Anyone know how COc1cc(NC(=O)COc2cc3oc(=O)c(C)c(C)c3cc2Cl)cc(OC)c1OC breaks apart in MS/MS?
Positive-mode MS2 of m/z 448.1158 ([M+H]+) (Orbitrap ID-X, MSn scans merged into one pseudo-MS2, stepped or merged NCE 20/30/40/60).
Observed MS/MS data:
{"peaks": {"110.0235": 186, "125.0470": 132, "140.0705": [429, "C7H10NO2+"], "168.0655": [999, "C8H10NO3+"], "178.0499": [179, "C9H8NO3+"], "181.0050": [148, "C9H6ClO2+"], "193.0732": [230, "C10H11NO3+"], "196.0284": [164, "C10H9ClO2+"], "210.0760": [548, "C10H12NO4+"], "225.0994": [435, "C11H15NO4+"], "239.0467": [389, "C12H12ClO3+"], "448.1161": [129, "C22H23ClNO7+"]}}
